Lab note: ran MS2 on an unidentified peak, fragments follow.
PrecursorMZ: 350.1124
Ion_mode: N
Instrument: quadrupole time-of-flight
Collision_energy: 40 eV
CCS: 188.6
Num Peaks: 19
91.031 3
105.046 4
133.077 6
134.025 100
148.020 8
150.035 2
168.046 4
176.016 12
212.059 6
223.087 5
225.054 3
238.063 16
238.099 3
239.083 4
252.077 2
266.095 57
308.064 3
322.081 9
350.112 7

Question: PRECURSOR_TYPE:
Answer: [M-H]-
Question: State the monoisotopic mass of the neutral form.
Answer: 351.1195
Question: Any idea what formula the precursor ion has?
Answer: C17H15F3N3O2-
Question: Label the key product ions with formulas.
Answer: 266.095 C15H12N3O2-; 238.063 C13H8N3O2-; 134.025 C7H4NO2-
Question: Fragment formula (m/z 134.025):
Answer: C7H4NO2-
Question: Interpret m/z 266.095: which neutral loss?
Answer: C2H3F3
Question: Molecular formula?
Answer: C17H16F3N3O2
Question: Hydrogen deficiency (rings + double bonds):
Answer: 10
Question: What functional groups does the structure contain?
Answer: amide; benzene ring; pyridine; trifluoromethyl
Question: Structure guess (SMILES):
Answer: O=C(Nc1cccc(OCC(F)(F)F)c1)c1ccc(NC2CC2)nc1
